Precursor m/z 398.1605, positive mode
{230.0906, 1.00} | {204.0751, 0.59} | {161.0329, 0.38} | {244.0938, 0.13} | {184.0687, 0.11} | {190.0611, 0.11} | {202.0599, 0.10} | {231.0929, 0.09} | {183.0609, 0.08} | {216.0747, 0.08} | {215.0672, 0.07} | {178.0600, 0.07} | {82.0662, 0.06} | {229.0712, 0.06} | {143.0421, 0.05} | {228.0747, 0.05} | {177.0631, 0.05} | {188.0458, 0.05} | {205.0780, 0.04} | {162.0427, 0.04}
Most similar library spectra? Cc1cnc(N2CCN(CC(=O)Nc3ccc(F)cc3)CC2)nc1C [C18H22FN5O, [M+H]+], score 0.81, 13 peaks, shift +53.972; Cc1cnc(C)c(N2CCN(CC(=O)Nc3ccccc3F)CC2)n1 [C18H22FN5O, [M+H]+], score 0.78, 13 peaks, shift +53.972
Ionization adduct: [M+H]+
Formula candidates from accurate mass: C10H21ClF5N9 (+0.9 ppm), C18H19F4N5O (+1.6 ppm), C18H25ClFN5S (+7.3 ppm), C26H23NOS (+8.0 ppm); 106 CHNOPSFCl formulas within 10 ppm
MolecularFormula: C18H19F4N5O
State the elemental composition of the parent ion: C18H20F4N5O+
What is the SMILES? Cc1cc(C(F)(F)F)nc(N2CCN(CC(=O)Nc3ccc(F)cc3)CC2)n1
Which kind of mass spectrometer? Bruker timsTOF Pro 2
Which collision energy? 60 eV
Collision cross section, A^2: 197.5
